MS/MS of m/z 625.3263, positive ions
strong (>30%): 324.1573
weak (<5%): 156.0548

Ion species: [2M+Na]+
Give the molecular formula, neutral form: C18H23NO3
Which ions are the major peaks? 324.1573 C18H23NNaO3+
Annotation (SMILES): O=C(COc1ccc2c(c1)CCC2)N1CCOCC12CCC2
Instrument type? Bruker timsTOF Pro 2
Energy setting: 60 eV
Collision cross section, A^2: 255.2
